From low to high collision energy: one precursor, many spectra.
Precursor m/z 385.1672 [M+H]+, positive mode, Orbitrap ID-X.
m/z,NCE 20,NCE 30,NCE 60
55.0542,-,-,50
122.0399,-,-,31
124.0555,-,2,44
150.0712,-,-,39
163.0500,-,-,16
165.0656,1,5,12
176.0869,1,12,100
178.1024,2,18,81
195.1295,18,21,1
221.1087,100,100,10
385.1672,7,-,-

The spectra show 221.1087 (C12H14FN2O+) as the strongest signal at low energy, with 176.0869 (C11H11FN+) taking its place at high energy.
fragments	221.1087 C12H14FN2O+; 195.1295 C11H16FN2+; 178.1024 C11H13FN+; 176.0869 C11H11FN+; 165.0656 C8H9N2O2+; 163.0500 C8H7N2O2+; 150.0712 C9H9FN+; 124.0555 C7H7FN+
formula	C20H21FN4O3
smiles	Cn1c(=O)oc2cc(NC(=O)NCC3CCN(c4ccc(F)cc4)C3)ccc21
